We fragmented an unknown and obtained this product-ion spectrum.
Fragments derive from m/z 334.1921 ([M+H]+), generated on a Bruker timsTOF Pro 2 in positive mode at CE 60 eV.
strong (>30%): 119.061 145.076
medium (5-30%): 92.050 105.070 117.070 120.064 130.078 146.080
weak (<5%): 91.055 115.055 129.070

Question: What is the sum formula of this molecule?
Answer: C21H23N3O
Question: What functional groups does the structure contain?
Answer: amide, benzene ring, pyridine, imidazole
Question: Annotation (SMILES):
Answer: Cc1ccn2cc(CNC(=O)Cc3ccc4c(c3)CCCC4)nc2c1
Question: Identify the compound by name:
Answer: N-({7-methylimidazo[1,2-a]pyridin-2-yl}methyl)-2-(5,6,7,8-tetrahydronaphthalen-2-yl)acetamide
